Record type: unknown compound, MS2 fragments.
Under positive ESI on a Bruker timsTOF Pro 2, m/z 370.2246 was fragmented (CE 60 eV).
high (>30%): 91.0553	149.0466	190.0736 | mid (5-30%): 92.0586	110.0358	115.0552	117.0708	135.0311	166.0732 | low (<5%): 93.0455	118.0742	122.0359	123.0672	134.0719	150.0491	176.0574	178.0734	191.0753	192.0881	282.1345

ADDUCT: [M+H]+
FORMULA: C20H27N5O2
SMILES: COCC(Cc1ccccc1)N(C)c1nc2c(cnn2C(C)(C)C)c(=O)[nH]1
NAME: 1-tert-butyl-6-[(1-methoxy-3-phenylpropan-2-yl)(methyl)amino]-1H,4H,5H-pyrazolo[3,4-d]pyrimidin-4-one
